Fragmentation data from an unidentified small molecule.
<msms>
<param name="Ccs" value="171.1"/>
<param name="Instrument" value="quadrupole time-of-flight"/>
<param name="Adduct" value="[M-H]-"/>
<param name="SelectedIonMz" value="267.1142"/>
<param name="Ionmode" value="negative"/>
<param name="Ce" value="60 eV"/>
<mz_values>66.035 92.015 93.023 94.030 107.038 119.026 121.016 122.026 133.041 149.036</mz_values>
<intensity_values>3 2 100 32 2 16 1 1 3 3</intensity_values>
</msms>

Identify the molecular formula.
C16H16N2O2
Translate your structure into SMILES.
O=C(c1ccc(O)cn1)N1CCC(c2ccccc2)C1
